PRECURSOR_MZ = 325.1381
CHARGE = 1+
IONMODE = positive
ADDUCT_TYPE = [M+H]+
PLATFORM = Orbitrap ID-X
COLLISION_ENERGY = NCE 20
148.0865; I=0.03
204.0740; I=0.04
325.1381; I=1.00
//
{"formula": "C14H15F3N6", "precursor_ion": "C14H16F3N6+", "fragments": "204.0740 C8H9F3N3+, 148.0865 C8H10N3+", "smiles": "c1cnc(N2CCN(c3cc(C(F)(F)F)nc(C)n3)CC2)cn1"}
